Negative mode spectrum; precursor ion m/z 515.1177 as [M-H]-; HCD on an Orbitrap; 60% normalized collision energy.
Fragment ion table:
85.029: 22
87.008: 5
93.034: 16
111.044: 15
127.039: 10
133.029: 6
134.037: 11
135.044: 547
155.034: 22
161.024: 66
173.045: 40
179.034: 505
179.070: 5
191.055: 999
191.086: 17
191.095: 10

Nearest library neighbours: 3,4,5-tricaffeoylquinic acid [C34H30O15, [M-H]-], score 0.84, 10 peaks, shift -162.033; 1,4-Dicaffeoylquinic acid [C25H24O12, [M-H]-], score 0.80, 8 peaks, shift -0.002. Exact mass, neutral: 516.1268. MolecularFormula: C25H24O12. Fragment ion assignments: 191.055 C7H11O6-; 179.034 C9H7O4-; 135.044 C8H7O2-. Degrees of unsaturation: 14. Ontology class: Organooxygen compounds / Alcohols and polyols. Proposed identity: Dicaffeoylquinic acid. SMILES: O=C(C=Cc1ccc(O)c(O)c1)OC1CC(O)(C(=O)O)CC(OC(=O)C=Cc2ccc(O)c(O)c2)C1O. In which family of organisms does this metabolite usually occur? Asteraceae.
